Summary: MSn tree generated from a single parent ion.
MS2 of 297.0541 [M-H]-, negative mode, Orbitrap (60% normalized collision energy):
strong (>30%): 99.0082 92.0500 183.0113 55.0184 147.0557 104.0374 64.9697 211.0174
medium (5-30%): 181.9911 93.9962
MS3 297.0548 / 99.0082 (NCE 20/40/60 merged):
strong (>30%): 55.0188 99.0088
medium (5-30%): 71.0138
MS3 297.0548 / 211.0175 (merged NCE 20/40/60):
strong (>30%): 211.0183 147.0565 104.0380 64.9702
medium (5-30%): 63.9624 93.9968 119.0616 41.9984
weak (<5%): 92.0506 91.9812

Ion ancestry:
C12H13N2O5S-, minus C8H10N2O2S gives C4H3O3-
C12H13N2O5S-, minus C4H6O2 gives C8H7N2O3S-
formula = C12H14N2O5S
smiles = CNS(=O)(=O)c1ccc(N2CC(C(=O)O)CC2=O)cc1
